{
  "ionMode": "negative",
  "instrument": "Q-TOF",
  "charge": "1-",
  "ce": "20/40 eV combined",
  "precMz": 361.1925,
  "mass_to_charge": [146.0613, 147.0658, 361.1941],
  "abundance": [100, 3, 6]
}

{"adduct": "[M-H]-", "candidate_formulas": "C15H28ClFN6O (+0.2 ppm), C23H26N2O2 (+1.0 ppm), C20H27FN2O3 (-2.2 ppm), C16H23FN8O (+5.2 ppm); 42 CHNOPSFCl formulas within 10 ppm", "formula": "C23H26N2O2", "fragments": "146.0613 C9H8NO-", "smiles": "CC1(c2ccccc2)CCC(NC(=O)C2CNC(=O)c3ccccc32)CC1"}
